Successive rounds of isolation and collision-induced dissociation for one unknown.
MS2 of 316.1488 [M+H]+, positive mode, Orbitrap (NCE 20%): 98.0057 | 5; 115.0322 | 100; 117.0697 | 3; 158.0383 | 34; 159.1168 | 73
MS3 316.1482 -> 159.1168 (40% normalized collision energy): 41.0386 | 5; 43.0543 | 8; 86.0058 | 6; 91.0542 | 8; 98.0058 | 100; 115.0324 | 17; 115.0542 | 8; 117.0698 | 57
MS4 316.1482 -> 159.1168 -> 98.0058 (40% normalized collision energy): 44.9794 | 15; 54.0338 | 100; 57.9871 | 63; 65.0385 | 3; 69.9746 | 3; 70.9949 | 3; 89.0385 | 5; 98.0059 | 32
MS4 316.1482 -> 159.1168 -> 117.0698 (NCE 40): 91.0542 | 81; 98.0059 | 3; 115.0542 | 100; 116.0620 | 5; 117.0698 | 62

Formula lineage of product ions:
C17H22N3OS+ -(C5H7N3OS)-> C12H15+ -(C3H6)-> C9H9+
Best-fit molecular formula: C17H21N3OS
Deduced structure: CC1(C)CCC(NC(=O)NCc2nccs2)c2ccccc21
